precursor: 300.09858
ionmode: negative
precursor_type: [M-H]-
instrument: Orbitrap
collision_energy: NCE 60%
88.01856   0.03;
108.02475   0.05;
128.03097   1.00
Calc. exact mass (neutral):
301.1060
Possible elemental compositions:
C13H17F2N3OS (-0.6 ppm), C12H19ClF3NO2 (+0.7 ppm), C7H17ClFN7O3 (-2.3 ppm); 16 CHNOPSFCl formulas within 5 ppm
Assigned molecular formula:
C13H17F2N3OS
Present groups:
tertiary amine, aniline nitrogen, benzene ring, morpholine, aryl fluoride
Connectivity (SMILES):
Fc1cc(F)cc(NC(=S)NCCN2CCOCC2)c1
